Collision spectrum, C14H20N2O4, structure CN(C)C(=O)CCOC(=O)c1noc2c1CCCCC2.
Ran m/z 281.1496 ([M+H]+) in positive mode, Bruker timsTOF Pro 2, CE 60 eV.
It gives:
strong (>30%): 72.0448 [C3H6NO+]
medium (5-30%): 100.0763 [C5H10NO+] 72.0813 [C4H10N+]
weak (<5%): 77.0389
CCS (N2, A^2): 164.8
